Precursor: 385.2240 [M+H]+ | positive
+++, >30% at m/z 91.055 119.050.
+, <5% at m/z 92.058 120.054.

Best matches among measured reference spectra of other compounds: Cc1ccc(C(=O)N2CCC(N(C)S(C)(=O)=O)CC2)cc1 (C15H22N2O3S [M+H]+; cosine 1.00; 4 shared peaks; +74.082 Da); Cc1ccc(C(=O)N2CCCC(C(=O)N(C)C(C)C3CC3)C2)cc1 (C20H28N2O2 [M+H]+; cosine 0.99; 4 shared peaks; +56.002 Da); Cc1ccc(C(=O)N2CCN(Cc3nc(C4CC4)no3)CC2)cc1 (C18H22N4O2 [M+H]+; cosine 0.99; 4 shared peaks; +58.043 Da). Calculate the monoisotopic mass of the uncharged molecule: 384.2161. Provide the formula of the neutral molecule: C21H28N4O3. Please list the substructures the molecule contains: amide; alcohol; tertiary amine; benzene ring; morpholine; pyrrolidine; pyrazole. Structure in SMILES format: Cn1cc(C2CN(C(=O)c3cccc(CN4CCOCC4)c3)CC2CO)cn1. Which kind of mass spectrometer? Bruker timsTOF Pro 2. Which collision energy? 60 eV. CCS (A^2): 185.9.
